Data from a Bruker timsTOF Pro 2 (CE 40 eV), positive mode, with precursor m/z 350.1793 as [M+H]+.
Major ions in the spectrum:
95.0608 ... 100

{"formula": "C17H21F2N5O", "precursor_ion": "C17H22F2N5O+", "rdbe": "9", "smiles": "CN(CC1CC(F)CN1Cc1ccnn1C)C(=O)c1ccncc1F"}
